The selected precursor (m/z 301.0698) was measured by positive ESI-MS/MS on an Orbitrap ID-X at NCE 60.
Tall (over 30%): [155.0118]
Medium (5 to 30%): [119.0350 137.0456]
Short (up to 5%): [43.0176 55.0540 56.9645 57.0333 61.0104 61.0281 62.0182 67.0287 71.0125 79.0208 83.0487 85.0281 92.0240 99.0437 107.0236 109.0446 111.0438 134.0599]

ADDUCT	[M+H]+
NEUTRAL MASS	300.0625
FRAGMENTS	155.0118 C5H4ClN4+, 119.0350 C5H3N4+, 85.0281 C4H5O2+
FORMULA	C11H13ClN4O4
GROUPS	alcohol; imidazole; pyrimidine; aryl chloride
SMILES	CC1(O)C(O)C(CO)OC1n1cnc2c(Cl)ncnc21
